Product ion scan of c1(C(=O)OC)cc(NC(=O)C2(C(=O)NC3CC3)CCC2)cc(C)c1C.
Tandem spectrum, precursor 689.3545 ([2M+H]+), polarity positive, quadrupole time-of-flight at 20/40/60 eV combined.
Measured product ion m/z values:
s (>30%): 138.056 [C7H8NO2+]; 228.067 [C13H10NO3+]; 288.125 [C16H18NO4+]; 313.155 [C18H21N2O3+]; 345.182 [C19H25N2O4+]
m (5-30%): 327.170 [C19H23N2O3+]
